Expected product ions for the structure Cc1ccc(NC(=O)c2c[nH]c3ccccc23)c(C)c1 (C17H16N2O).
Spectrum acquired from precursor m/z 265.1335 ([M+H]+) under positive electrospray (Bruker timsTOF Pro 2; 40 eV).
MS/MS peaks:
89.039 (4), 105.071 (3), 106.065 (4), 107.073 (26), 116.050 (18), 118.066 (6), 120.082 (3), 122.097 (26), 144.045 (100)
